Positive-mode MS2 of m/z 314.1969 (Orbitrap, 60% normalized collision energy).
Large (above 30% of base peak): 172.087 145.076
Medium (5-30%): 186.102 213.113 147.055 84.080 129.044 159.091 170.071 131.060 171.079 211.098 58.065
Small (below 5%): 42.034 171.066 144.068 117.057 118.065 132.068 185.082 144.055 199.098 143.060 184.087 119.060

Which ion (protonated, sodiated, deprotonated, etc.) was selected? [M+H]+. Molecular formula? C17H23N5O. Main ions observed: 213.113 C12H13N4+, 211.098 C12H11N4+, 186.102 C11H12N3+, 172.087 C10H10N3+, 170.071 C10H8N3+, 131.060 C8H7N2+, 129.044 C8H5N2+, 84.080 C5H10N+. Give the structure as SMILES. n1c(N2CCN(C)CC2)c(N2CCOCC2)nc2ccccc12.
